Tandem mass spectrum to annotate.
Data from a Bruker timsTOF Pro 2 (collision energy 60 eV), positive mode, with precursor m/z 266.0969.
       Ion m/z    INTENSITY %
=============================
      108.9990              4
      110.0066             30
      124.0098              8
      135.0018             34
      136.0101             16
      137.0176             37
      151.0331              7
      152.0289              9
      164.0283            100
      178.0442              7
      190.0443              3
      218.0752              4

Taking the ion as [M+H]+, the neutral mass is 266.0969 - 1.0073 = 265.0896 Da.
Candidates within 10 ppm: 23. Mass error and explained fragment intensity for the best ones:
C12H15N3O2S +4.2 ppm, 100%
C11H17ClFNO3 +5.7 ppm, 87%
C10H17FNO4P +6.4 ppm, 87%
C9H13F2N3O4 +8.3 ppm, 98%
Explained-intensity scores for C12H15N3O2S and C9H13F2N3O4 are indistinguishable; the molecular formula is C12H15N3O2S (+4.2 ppm, RDBE 7).
Formulas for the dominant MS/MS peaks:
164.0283 C7H6N3S+, loss of C5H10O2
152.0289 C6H6N3S+, loss of C6H10O2
137.0176 C6H5N2S+, loss of C6H11NO2
136.0101 C6H4N2S+, loss of C6H12NO2
135.0018 C6H3N2S+, loss of C6H13NO2
Confirmed: c1(N2CCC(O)C(CO)C2)ncnc2sccc12 (C12H15N3O2S).
